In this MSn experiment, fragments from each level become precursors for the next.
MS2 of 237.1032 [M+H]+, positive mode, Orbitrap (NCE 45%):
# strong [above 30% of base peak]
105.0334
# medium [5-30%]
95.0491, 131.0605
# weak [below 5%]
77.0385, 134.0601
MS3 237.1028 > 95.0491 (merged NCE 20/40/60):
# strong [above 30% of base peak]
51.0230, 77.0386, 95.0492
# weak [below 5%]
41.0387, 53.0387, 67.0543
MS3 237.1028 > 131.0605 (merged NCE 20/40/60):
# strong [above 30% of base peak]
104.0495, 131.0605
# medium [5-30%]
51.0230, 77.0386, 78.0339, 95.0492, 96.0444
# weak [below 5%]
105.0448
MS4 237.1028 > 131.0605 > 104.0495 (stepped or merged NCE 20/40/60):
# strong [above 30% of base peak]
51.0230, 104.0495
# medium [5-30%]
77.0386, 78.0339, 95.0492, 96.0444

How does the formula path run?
C15H13N2O+ -(C7H6O)-> C8H7N2+ -(CHN)-> C7H6N+
{"formula": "C15H12N2O", "class": "Organoheterocyclic compounds > Indoles and derivatives > Indoles", "smiles": "O=C(Nc1ccc2[nH]ccc2c1)c1ccccc1", "name": "N-(1H-indol-5-yl)benzamide"}
